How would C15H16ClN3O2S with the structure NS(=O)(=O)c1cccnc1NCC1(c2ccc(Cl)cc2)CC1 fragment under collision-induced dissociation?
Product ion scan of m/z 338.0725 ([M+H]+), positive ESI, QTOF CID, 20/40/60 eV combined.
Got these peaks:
high [>30%]: 338.073
mid [5-30%]: 93.046 125.016 129.071 130.079 137.016 165.048 227.038 228.046 241.054 242.061 257.085
CCS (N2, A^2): 172.0
